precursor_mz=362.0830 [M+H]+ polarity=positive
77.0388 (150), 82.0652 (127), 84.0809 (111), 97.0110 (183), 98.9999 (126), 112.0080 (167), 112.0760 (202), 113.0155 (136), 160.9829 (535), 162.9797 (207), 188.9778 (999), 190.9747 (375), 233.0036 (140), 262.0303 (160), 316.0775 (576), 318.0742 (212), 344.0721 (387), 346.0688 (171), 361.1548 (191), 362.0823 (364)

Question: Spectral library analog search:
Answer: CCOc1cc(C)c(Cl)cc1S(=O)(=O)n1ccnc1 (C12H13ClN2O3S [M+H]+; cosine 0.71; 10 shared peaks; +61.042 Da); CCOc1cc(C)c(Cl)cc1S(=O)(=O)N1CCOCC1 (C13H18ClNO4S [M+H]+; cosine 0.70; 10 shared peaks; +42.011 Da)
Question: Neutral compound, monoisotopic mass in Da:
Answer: 361.0751
Question: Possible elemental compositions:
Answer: C13H14ClF2N5O3 (+1.1 ppm), C9H15F3N5O5P (-1.6 ppm), C15H20ClNO5S (+1.8 ppm), C10H12FN7O7 (-6.9 ppm), C11H16ClN7O3S (+9.2 ppm); 115 CHNOPSFCl formulas within 10 ppm
Question: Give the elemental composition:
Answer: C15H20ClNO5S
Question: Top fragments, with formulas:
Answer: 344.0721 C15H19ClNO4S+, 316.0775 C14H19ClNO3S+, 188.9778 C7H6ClO2S+, 160.9829 C6H6ClOS+, 112.0760 C6H10NO+
Question: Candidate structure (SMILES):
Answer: CCOc1cc(C)c(Cl)cc1S(=O)(=O)N1CCC(C(=O)O)CC1
Question: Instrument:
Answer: Bruker timsTOF Pro 2
Question: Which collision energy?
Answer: 20/40/60 eV combined
Question: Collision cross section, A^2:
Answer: 177.7
